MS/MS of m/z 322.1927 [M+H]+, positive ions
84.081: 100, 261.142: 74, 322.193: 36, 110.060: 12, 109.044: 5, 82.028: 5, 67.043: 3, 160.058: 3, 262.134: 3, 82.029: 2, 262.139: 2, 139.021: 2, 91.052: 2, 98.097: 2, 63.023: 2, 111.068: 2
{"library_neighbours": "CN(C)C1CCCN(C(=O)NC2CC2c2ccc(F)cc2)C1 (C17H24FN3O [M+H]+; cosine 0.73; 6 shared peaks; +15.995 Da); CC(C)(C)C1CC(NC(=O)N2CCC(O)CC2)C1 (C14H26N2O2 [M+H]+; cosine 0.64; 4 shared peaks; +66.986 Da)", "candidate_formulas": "C17H24FN3O2 (+0.5 ppm), C12H25ClFN7 (+3.2 ppm), C12H24F5N3O (+4.6 ppm); 16 CHNOPSFCl formulas within 10 ppm", "formula": "C17H24FN3O2", "fragments": "110.060 C6H8NO+, 109.044 C7H6F+, 84.081 C5H10N+", "diagnostic_ions": "109.044 = fluorobenzyl", "name": "2-(4-fluorophenyl)-N-(2-{[(2-methylcyclopentyl)carbamoyl]amino}ethyl)acetamide", "smiles": "C(C(=O)NCCNC(=O)NC1CCCC1C)c1ccc(F)cc1", "instrument": "Bruker timsTOF Pro 2", "collision_energy": "20/40/60 eV combined", "ccs": "180.8"}
